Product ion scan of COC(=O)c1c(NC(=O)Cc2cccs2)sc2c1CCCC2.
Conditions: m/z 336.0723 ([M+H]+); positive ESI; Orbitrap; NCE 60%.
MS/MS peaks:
Peak m/z     abundance
97.010       1000
125.042      50
152.053      65
153.037      66
180.048      695
192.048      109
206.027      58
212.074      91
